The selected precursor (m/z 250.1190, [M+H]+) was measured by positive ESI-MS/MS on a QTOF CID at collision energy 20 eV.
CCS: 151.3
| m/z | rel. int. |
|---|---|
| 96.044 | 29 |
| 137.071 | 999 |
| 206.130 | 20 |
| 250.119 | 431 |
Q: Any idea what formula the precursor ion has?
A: C12H16N3O3+
Q: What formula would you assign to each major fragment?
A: 137.071 C7H9N2O+
Q: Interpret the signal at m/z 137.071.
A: C7H9N2O+
Q: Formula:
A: C12H15N3O3
Q: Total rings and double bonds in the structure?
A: 7
Q: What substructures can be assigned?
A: lactone; methoxy; tertiary amine; pyrimidine
Q: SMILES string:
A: COc1ncnc2c1CN(C1CCOC1=O)CC2
